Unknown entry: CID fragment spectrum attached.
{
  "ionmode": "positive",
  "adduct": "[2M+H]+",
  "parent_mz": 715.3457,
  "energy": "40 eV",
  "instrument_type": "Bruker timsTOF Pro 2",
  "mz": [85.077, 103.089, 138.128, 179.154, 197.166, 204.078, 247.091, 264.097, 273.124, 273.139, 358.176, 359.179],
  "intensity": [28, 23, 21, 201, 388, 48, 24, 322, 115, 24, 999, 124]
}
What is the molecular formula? C19H23N3O4. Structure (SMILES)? CC(=O)N1CCN(C(=O)c2ccc3oc(=O)[nH]c3c2)CC12CCCCC2. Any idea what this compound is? 5-{1-acetyl-1,4-diazaspiro[5.5]undecane-4-carbonyl}-2,3-dihydro-1,3-benzoxazol-2-one.
